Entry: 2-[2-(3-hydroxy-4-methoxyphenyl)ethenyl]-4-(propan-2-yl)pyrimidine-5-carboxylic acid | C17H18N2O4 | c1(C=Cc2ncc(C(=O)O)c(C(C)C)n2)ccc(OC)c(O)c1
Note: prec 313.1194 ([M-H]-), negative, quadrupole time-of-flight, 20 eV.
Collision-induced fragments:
dominant, 30-100%	269.1296 / 241.0980
intermediate, 5-30%	313.1196 / 254.1054 / 227.0822 / 226.0754
minor, 0-5%	212.0584
